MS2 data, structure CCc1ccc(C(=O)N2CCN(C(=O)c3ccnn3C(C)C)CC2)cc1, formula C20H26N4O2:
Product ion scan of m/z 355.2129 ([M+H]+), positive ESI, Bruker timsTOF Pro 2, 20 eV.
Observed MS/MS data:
abundant (> 30 %): m/z 313.167	133.066	355.213
